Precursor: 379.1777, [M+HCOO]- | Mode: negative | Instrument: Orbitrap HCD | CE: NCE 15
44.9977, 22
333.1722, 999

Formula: C20H22N4O. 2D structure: O=C(c1ccc(-c2ccccc2)[nH]1)N1CCC(Cc2ncc[nH]2)CC1.
